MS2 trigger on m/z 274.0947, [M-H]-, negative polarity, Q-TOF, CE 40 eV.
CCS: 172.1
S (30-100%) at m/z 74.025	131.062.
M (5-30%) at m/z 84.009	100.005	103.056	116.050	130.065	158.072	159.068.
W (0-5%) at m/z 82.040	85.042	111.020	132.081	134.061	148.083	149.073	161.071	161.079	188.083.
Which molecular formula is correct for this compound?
C12H13N5O3
Composition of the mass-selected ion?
C12H12N5O3-
Q: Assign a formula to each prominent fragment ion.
159.068 C8H7N4-; 158.072 C9H8N3-; 74.025 C2H4NO2-
Resolved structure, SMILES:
O=C(Cn1nnc(-c2ccc(C)cc2)n1)NCC(=O)O
